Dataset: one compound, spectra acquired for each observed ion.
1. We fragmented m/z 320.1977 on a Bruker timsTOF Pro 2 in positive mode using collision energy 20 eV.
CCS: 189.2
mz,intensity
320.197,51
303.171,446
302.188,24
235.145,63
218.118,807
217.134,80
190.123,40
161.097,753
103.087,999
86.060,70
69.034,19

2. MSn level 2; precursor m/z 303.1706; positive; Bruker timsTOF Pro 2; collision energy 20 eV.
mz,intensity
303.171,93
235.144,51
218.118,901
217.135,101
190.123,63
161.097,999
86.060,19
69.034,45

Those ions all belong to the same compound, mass 319.1904 from 320.1977 as [M+H]+, 319.1899 from 303.1706 as [M+H-NH3]+.
FORMULA: C17H25N3O3
FRAGMENTS: from the [M+H-NH3]+ precursor, 235.144 C13H19N2O2+, 218.118 C13H16NO2+, 217.135 C13H17N2O+, 190.123 C12H16NO+, 161.097 C11H13O+
SMILES: CC(CC(N)=O)NC(=O)CNC(=O)c1ccc(C(C)(C)C)cc1
